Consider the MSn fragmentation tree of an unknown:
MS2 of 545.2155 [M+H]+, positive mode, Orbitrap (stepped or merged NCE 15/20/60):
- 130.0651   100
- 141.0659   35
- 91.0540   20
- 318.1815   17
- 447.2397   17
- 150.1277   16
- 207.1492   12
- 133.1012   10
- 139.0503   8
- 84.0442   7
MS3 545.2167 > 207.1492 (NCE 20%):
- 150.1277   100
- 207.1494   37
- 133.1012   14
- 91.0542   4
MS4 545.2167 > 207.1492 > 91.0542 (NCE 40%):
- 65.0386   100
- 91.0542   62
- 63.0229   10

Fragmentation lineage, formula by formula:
C26H34N4O7P+ -(C14H15N2O6P)-> C12H19N2O+ -(C5H12N2O)-> C7H7+
Empirical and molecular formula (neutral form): C26H33N4O7P
What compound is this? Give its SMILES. N(C(=O)CCc1c[nH]c2ccccc12)C(COP(=O)(O)O)C(=O)NCC(=O)NCCCCc1ccccc1
What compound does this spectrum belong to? BRCA1-IN-2
